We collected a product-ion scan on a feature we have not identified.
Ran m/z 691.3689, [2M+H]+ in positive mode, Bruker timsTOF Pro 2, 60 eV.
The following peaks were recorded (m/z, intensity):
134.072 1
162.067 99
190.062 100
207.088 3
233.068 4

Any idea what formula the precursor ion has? C34H47N10O6+. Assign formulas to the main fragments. 233.068 C10H9N4O3+; 190.062 C9H8N3O2+; 162.067 C8H8N3O+. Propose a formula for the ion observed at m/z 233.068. C10H9N4O3+. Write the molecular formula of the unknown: C17H23N5O3. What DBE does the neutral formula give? 9. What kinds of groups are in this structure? amide, imide, nitrile, urea. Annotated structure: Cc1nn(CC(=O)NC(=O)NC2CCCCC2C)c(=O)c(C#N)c1C.
